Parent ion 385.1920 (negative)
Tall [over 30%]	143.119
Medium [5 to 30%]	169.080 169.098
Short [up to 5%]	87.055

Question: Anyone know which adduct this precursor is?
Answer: [M+HCOO]-
Question: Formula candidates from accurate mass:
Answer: C24H24N2 (-0.4 ppm), C16H28N4O2S (+1.5 ppm), C11H23F3N8O (-2.6 ppm); 34 CHNOPSFCl formulas within 10 ppm
Question: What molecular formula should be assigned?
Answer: C16H28N4O2S
Question: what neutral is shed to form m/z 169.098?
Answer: C9H16N2O2S
Question: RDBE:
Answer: 5
Question: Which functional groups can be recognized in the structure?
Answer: amide, urea, thiazole
Question: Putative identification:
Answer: N-tert-butyl-2-({[(2-tert-butyl-1,3-thiazol-4-yl)methyl]carbamoyl}amino)propanamide
Question: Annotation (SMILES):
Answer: CC(NC(=O)NCc1csc(C(C)(C)C)n1)C(=O)NC(C)(C)C
Question: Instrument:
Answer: Bruker timsTOF Pro 2
Question: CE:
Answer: 40 eV
Question: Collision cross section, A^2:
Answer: 201.6
